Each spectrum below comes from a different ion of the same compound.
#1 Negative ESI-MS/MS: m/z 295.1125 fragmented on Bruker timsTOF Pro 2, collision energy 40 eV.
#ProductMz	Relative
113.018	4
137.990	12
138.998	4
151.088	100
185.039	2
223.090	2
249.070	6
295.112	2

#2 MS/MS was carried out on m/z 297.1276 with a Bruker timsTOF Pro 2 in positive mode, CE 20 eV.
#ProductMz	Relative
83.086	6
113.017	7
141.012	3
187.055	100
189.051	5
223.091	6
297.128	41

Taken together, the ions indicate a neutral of 296.1198 from 295.1125 as [M-H]-, 296.1203 from 297.1276 as [M+H]+.
Suggest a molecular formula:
C14H20N2O3S
Fragment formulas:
from the [M+H]+ precursor, 223.091 C11H15N2OS+; 187.055 C7H11N2O2S+; 141.012 C5H5N2OS+; 113.017 C4H5N2S+; 83.086 C6H11+
Putative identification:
ethyl 2-(2-cyclohexaneamido-1,3-thiazol-4-yl)acetate
Any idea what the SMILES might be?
CCOC(=O)Cc1csc(NC(=O)C2CCCCC2)n1
